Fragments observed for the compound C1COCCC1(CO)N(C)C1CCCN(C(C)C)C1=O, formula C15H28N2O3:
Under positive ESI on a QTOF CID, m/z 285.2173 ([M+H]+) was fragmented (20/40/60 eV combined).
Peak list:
over 30%	84.081 / 112.113 / 171.150
5 to 30%	70.066 / 285.218
Ion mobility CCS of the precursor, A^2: 168.4
